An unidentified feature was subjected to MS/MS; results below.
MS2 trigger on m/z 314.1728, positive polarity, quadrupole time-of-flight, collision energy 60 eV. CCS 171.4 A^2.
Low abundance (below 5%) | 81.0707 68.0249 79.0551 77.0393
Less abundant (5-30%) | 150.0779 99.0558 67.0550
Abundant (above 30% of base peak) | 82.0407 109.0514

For [M+H]+ the neutral molecule weighs 314.1728 - 1.0073 = 313.1655.
28 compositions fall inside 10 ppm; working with C15H19N7O (+1.3 ppm; RDBE 10).
Annotated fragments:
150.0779 C6H8N5+, loss of C9H12N2O
99.0558 C4H7N2O+, loss of C11H13N5
81.0707 C6H9+, loss of C9H11N7O
79.0551 C6H7+, loss of C9H13N7O
67.0550 C5H7+, loss of C10H13N7O
Annotated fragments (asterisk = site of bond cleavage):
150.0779 *Nc1nccn2c(C)nnc12
99.0558 *Cc1nnc(C)o1
81.0707 *CC1CCC(*)C1
79.0551 *CC1CCC(*)C1
The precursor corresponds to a C15H19N7O species with structure Cc1nnc(CC2CCC(Nc3nccn4c(C)nnc34)C2)o1.
